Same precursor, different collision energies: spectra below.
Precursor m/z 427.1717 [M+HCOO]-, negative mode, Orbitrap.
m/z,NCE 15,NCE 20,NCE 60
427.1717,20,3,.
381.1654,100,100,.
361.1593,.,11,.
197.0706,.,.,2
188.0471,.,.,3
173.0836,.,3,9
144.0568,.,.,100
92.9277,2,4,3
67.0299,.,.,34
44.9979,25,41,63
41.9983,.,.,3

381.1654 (C17H20F3N6O-) dominates at low energy and 144.0568 (C8H6N3-) at high energy.
So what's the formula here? C17H21F3N6O. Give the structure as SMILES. O=C(NCc1ccnc(-n2ccnc2)c1)NCC1CCN(CC(F)(F)F)C1.
